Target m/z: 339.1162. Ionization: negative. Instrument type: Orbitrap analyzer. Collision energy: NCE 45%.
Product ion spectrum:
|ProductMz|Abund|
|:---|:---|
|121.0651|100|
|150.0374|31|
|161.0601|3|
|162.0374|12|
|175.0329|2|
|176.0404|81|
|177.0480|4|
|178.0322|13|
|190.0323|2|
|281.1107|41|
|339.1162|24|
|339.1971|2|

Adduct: [M-H]-
Precursor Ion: C19H19N2O2S-
Formula: C19H20N2O2S
Rdbe: 11
Groups: amide; nitrile; benzene ring; thiophene
Smiles: Cc1cc(C)cc(OCC(=O)Nc2sc3c(c2C#N)CCCC3)c1
Name: N-(3-cyano-4,5,6,7-tetrahydro-1-benzothiophen-2-yl)-2-(3,5-dimethylphenoxy)acetamide
